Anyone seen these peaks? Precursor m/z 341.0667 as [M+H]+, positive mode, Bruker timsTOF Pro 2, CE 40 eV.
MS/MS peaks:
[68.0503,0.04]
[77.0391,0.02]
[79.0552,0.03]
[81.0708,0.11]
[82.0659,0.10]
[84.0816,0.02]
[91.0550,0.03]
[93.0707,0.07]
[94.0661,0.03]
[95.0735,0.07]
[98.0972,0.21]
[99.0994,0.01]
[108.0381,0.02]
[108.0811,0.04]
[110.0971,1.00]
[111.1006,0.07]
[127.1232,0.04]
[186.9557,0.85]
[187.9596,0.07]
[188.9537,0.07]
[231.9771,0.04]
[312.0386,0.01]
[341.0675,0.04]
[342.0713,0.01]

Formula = C15H18BrFN2O
Smiles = O=C(Cc1cc(F)ccc1Br)NC1CC12CCNCC2
